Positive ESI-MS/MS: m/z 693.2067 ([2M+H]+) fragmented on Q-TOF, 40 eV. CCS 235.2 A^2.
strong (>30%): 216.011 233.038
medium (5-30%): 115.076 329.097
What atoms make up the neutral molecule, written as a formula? C14H19FN2O5S
Unsaturation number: 6
Structure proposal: CC(=O)Nc1cc(S(=O)(=O)NC(C)(C)CCC(=O)O)ccc1F
What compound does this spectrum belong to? 4-(3-acetamido-4-fluorobenzenesulfonamido)-4-methylpentanoic acid
